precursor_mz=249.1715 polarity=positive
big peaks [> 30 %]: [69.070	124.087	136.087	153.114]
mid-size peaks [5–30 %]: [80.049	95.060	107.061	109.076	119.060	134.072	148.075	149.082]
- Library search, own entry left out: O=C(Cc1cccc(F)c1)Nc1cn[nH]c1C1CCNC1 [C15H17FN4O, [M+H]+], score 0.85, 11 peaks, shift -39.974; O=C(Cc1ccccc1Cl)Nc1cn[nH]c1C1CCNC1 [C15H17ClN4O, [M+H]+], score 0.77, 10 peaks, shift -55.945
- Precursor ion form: [M+H]+
- Formulas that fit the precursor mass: C13H20N4O (+2.1 ppm), C10H21FN4O2 (-2.5 ppm), C11H25N2O2P (-4.6 ppm), C12H25ClN2O (-5.3 ppm), C12H24O5 (+7.5 ppm); 6 CHNOPSFCl formulas within 10 ppm
- Which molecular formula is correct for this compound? C13H20N4O
- Name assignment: 3-methyl-N-[5-(pyrrolidin-3-yl)-1H-pyrazol-4-yl]cyclobutane-1-carboxamide
- What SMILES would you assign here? CC1CC(C(=O)Nc2cn[nH]c2C2CCNC2)C1
- Instrument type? Bruker timsTOF Pro 2
- Which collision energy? 40 eV
- CCS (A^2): 161.7
